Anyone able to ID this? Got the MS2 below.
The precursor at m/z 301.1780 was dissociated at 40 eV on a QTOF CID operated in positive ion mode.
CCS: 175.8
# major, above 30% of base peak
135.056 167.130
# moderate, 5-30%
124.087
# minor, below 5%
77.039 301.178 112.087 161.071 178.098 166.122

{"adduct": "[M+H]+", "formula": "C15H20N6O", "smiles": "CC(C)c1nnc2n1CCN(C(=O)c1n[nH]c3c1CCC3)C2"}
